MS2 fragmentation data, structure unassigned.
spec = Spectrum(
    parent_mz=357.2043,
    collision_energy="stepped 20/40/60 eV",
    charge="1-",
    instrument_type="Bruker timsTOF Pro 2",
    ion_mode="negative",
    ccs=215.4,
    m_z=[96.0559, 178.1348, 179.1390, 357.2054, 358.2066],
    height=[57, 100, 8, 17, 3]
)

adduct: [M-H]-
formula: C18H26N6O2
groups: urea; pyrrolidine; pyrazole
smiles: Cc1noc(C2CCN(C(=O)Nc3nn(C4CCCCC4)cc3C)C2)n1
